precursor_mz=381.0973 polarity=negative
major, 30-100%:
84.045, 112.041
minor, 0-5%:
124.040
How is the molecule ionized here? [M+HCOO]-
Assigned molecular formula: C15H17ClN4O3
Identify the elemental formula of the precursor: C16H18ClN4O5-
Determine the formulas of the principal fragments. 112.041 C5H6NO2-; 84.045 C4H6NO-
Translate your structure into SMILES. n1cc(Cl)cc(C(=O)N2CC(N3CC(C(=O)NC)CC3=O)C2)c1
Which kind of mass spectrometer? Bruker timsTOF Pro 2
CE: 60 eV
Collision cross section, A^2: 186.9
